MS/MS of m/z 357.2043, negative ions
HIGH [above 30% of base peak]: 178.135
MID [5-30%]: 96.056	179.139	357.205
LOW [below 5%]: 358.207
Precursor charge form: [M-H]-
Chemical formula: C18H26N6O2
Write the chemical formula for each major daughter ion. 178.135 C10H16N3-, 96.056 C4H6N3-
Structure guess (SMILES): Cc1noc(C2CCN(C(=O)Nc3nn(C4CCCCC4)cc3C)C2)n1
Q: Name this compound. N-(1-cyclohexyl-4-methyl-1H-pyrazol-3-yl)-3-(3-methyl-1,2,4-oxadiazol-5-yl)pyrrolidine-1-carboxamide
Which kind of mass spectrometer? Bruker timsTOF Pro 2
Which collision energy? 20 eV
Collision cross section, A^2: 215.4
